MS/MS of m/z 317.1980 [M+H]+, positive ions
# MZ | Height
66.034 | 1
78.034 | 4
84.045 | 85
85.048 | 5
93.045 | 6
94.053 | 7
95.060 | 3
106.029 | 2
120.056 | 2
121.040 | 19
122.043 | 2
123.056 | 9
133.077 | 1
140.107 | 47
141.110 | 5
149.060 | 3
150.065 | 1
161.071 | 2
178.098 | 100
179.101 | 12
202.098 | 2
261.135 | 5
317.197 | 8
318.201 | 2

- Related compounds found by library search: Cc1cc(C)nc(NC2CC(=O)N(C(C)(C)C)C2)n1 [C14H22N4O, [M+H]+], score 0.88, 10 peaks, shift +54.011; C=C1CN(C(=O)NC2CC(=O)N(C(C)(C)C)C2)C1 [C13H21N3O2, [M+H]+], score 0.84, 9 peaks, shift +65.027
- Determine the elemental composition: C17H24N4O2
- Top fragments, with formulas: 178.098 C9H12N3O+; 140.107 C8H14NO+; 123.056 C6H7N2O+; 121.040 C6H5N2O+; 84.045 C4H6NO+
- Record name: 6-[(1-tert-butyl-5-oxopyrrolidin-3-yl)amino]-N-(prop-2-en-1-yl)pyridine-3-carboxamide
- Any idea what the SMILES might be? C=CCNC(=O)c1ccc(NC2CC(=O)N(C(C)(C)C)C2)nc1
- MS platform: Bruker timsTOF Pro 2
- Energy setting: stepped 20/40/60 eV
- CCS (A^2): 182.8
